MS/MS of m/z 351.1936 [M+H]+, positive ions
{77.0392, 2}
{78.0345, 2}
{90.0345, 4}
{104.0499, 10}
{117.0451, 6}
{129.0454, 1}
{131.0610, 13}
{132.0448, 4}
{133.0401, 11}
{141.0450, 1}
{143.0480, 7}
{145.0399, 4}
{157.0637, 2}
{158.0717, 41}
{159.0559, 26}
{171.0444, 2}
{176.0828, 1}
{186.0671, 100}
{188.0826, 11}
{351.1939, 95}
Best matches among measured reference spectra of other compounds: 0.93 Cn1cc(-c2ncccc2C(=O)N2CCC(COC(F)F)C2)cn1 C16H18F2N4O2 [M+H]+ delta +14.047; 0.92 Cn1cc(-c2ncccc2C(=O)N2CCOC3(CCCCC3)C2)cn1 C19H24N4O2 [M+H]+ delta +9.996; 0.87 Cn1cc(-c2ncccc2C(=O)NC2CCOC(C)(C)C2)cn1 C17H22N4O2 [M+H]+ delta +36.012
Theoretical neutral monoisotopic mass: 350.1855
Possible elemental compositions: C19H22N6O (+2.3 ppm), C18H32ClFOS (+4.8 ppm), C24H24F2 (+4.9 ppm); 41 CHNOPSFCl formulas within 10 ppm
Assigned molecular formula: C19H22N6O
Assign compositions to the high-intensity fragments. 186.0671 C10H8N3O+, 159.0559 C9H7N2O+, 158.0717 C9H8N3+
Any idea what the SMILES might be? Cn1cc(-c2ncccc2C(=O)N2CCC(c3ccnn3C)CC2)cn1
Instrument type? Bruker timsTOF Pro 2
Energy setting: 20/40/60 eV combined
CCS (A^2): 188.5
